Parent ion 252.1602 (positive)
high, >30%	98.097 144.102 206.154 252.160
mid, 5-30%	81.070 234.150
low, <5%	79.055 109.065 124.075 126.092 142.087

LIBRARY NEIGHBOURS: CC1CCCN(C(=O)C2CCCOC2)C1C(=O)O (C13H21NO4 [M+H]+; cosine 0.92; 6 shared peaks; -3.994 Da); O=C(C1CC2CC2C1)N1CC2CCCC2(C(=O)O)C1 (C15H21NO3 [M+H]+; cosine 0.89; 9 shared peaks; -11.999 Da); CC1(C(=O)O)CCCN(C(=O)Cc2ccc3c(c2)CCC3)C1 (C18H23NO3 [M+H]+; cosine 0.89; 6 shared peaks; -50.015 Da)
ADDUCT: [M+H]+
FORMULA: C14H21NO3
PRECURSOR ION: C14H22NO3+
FRAGMENTS: 234.150 C14H20NO2+; 206.154 C13H20NO+; 144.102 C7H14NO2+; 126.092 C7H12NO+; 109.065 C7H9O+; 98.097 C6H12N+; 81.070 C6H9+
NEUTRAL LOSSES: H2O (water) to 234.150; CH2O2 (formic acid (or H2O + CO)) to 206.154
SMILES: CC1(C(=O)O)CCCN(C(=O)C2CC=CCC2)C1
INSTRUMENT: Bruker timsTOF Pro 2
COLLISION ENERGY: 20 eV
CCS: 154.4
